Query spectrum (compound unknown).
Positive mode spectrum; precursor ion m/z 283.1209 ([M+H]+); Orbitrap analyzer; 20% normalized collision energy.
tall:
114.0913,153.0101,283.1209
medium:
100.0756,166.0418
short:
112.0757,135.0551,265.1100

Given [M+H]+, one obtains M = 283.1209 - 1.0073 = 282.1136 Da.
Even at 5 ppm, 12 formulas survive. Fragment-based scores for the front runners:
C14H19ClN2O2 +0.4 ppm, 100%
C13H19N2O3P +1.0 ppm, 100%
C9H16F2N4O4 -1.2 ppm, 62%
C12H15FN4O3 +2.9 ppm, 63%
Tie-break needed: C14H19ClN2O2 = C13H19N2O3P on fragment coverage. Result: C14H19ClN2O2 (+0.4 ppm, RDBE 6).
Explaining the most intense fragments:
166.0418 C9H9ClN+, loss of C5H11NO2
153.0101 C8H6ClO+, loss of C6H14N2O
114.0913 C6H12NO+, loss of C8H8ClNO
100.0756 C5H10NO+, loss of C9H10ClNO; methylene-morpholinium
With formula C14H19ClN2O2, the structure that explains the spectrum is Cc1ccc(C(=O)NCC2CN(C)CCO2)cc1Cl.
Stereochemical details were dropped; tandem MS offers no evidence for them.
